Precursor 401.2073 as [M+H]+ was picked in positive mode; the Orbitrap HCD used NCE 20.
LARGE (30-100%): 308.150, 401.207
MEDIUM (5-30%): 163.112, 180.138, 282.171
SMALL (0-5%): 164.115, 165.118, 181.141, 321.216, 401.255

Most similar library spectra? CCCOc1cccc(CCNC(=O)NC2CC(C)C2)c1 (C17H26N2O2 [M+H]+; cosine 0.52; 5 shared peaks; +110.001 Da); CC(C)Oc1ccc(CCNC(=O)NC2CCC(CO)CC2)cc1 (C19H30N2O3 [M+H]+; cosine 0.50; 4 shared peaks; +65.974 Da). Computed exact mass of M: 400.2012. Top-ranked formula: C23H24N6O. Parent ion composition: C23H25N6O+. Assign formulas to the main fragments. 308.150 C17H18N5O+; 282.171 C16H20N5+. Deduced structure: O=C(Nc1ccccc1)N1CCC(Nc2nc(-c3cccnc3)nc3c2CCC3)C1.
